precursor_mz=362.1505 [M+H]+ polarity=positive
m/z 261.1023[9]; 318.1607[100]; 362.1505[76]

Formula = C18H20FN3O4
Fragments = 318.1607 C17H21FN3O2+
Class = Quinoline carboxylic acids
Name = Levofloxacin
Smiles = CC1COc2c(N3CCN(C)CC3)c(F)cc3c(=O)c(C(=O)O)cn1c23
Reported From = Streptomyces hygroscopicus
Instrument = Orbitrap ID-X
Collision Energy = 20% (normalized)
